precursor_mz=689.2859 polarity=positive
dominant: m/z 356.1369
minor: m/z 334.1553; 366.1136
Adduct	[2M+Na]+
Formula	C20H19N3O2
Fragments	356.1369 C20H19N3NaO2+
Instrument	Bruker timsTOF Pro 2
Collision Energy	20 eV
Ccs	264.7
